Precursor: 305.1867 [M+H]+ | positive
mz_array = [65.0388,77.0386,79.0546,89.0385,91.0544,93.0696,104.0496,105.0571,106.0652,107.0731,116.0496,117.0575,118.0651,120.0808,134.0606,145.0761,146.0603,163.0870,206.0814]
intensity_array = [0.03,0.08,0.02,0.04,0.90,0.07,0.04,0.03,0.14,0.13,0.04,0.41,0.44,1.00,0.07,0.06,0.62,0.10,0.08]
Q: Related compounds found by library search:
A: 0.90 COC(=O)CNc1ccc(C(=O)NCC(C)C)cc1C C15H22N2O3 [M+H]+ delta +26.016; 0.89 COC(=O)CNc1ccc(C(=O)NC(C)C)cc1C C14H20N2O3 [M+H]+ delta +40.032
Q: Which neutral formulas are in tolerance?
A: C17H24N2O3 (+2.4 ppm), C15H29O4P (-3.0 ppm), C12H24F4N2O2 (+6.7 ppm), C10H21FN8O2 (+7.5 ppm); 15 CHNOPSFCl formulas within 10 ppm
Q: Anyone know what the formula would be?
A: C17H24N2O3
Q: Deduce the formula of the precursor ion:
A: C17H25N2O3+
Q: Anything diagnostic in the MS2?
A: 77.0386 = phenyl
Q: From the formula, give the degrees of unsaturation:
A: 7
Q: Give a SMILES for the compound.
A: COC(=O)CNc1ccc(C(=O)NC2CCCCC2)cc1C
Q: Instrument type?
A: Bruker timsTOF Pro 2
Q: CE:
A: 60 eV
Q: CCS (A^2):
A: 182.2
